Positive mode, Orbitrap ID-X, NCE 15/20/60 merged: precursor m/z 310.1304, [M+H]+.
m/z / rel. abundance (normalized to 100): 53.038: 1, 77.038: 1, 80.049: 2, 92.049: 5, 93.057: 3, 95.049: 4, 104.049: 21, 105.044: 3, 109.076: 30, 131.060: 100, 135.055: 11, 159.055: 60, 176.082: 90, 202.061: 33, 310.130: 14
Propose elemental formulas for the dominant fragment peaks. 202.061 C10H8N3O2+, 176.082 C9H10N3O+, 159.055 C9H7N2O+, 135.055 C7H7N2O+, 131.060 C8H7N2+, 109.076 C6H9N2+, 92.049 C6H6N+. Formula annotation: C16H15N5O2. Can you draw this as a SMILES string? O=C(NCc1cccnc1)NCc1nccnc1-c1ccco1.
